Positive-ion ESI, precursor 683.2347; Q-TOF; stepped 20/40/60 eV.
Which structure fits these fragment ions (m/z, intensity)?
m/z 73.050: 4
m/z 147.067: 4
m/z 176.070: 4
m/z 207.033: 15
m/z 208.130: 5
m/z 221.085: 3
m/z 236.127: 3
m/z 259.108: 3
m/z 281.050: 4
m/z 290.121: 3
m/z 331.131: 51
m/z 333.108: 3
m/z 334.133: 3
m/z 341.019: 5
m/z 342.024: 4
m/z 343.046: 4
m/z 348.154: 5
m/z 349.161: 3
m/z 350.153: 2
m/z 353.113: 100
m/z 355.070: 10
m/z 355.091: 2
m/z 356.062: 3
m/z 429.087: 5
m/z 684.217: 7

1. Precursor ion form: [2M+Na]+
2. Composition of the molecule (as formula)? C12H21F3N2O3S
3. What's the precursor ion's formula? C24H42F6N4NaO6S2+
4. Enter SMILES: CC(C)(NS(C)(=O)=O)C(=O)NC1CCC(C(F)(F)F)CC1
5. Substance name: 2-methanesulfonamido-2-methyl-N-[4-(trifluoromethyl)cyclohexyl]propanamide
